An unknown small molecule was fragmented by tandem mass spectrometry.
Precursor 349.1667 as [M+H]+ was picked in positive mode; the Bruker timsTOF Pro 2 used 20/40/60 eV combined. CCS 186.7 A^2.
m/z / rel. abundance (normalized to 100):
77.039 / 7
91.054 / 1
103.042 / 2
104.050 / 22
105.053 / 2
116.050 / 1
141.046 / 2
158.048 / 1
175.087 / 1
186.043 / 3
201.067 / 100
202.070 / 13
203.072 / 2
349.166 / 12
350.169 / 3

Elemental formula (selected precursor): C20H21N4O2+
Write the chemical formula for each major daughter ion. 201.067 C11H9N2O2+; 104.050 C7H6N+; 77.039 C6H5+
Label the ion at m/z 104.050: C7H6N+
Formula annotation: C20H20N4O2
Resolved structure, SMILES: c1ccc(CN(C(=O)c2nn(-c3ccccc3)cc2OC)C2CC2)nc1
